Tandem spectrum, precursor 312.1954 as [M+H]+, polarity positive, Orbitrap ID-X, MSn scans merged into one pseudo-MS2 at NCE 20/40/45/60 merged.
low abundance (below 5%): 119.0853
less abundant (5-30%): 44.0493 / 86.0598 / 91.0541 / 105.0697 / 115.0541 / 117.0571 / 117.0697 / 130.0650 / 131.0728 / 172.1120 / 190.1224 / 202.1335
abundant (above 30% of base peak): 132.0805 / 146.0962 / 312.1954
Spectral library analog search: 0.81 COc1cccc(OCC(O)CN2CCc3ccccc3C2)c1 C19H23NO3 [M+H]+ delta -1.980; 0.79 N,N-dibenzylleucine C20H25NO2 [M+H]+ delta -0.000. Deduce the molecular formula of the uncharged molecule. C20H25NO2. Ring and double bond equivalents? 9. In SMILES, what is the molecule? Cc1cccc(C)c1OCC(O)CN1CCc2ccccc2C1.
